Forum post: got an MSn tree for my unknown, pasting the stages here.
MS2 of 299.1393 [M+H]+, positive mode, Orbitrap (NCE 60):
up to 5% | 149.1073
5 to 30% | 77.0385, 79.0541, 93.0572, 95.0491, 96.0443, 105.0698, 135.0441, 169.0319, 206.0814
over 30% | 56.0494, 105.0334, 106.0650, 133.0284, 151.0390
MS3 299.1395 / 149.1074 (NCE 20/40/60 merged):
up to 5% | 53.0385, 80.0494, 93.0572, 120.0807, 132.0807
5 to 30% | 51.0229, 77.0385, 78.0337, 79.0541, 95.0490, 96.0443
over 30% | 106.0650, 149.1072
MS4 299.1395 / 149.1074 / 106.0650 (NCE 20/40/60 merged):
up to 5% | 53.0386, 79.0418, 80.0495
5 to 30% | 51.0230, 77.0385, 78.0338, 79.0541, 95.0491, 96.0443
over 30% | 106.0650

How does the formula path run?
C17H19N2O3+, minus C8H6O3 gives C9H13N2+, minus C2H5N gives C7H8N+
{"formula": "C17H18N2O3", "smiles": "O=C(O)c1cccc2c1OCCN(CCc1cccnc1)C2"}
